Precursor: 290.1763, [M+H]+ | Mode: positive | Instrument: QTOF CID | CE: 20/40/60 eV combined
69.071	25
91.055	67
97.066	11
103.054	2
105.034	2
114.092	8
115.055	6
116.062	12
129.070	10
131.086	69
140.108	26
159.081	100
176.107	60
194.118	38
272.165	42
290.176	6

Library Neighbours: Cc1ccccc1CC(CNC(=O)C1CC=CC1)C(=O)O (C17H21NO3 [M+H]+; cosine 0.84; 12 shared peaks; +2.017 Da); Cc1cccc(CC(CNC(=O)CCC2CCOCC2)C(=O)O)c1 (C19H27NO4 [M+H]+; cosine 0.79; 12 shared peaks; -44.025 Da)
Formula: C17H23NO3
Fragments: 272.165 C17H22NO2+; 194.118 C11H16NO2+; 176.107 C11H14NO+; 159.081 C11H11O+; 140.108 C8H14NO+; 131.086 C10H11+; 91.055 C7H7+; 69.071 C5H9+
Neutral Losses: H2O (water) to 272.165
Diagnostic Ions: 91.055 = benzyl/tropylium
Smiles: CC(NC(=O)C1CCCC1)C(Cc1ccccc1)C(=O)O
